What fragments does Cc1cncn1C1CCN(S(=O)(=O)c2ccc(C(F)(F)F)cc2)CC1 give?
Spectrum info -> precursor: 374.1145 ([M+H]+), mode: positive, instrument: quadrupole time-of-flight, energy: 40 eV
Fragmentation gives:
83.0611:28 = C4H7N2+,83.0734:10 = C5H9N+,145.0263:98 = C7H4F3+,163.0369:7,173.0326:50
208.9884:100 = C7H4F3O2S+,238.0149:37 = C8H7F3NO2S+,292.0618:46 = C12H13F3NO2S+
CCS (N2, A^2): 187.4
